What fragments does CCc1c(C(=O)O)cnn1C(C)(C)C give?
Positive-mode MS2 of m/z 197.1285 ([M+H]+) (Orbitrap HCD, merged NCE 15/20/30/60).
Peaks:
# intense
141.0656 [C6H9N2O2+]
# moderate
57.0697 [C4H9+]; 69.0444 [C3H5N2+]; 109.0757 [C6H9N2+]; 155.0815 [C7H11N2O2+]
# faint
41.0385 [C3H5+]; 42.0337; 97.0758 [C5H9N2+]; 123.0550 [C6H7N2O+]; 197.1285 [C10H17N2O2+]
